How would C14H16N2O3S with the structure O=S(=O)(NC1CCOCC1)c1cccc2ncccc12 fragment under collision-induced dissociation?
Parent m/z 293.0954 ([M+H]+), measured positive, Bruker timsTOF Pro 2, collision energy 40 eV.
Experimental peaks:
m/e	norm. int. %
293.0953	5
221.0380	7
211.0345	6
209.0386	100
194.0278	3
146.0603	11
145.0528	6
129.0577	100
128.0497	5
117.0578	2
100.0760	2
CCS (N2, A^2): 169.2
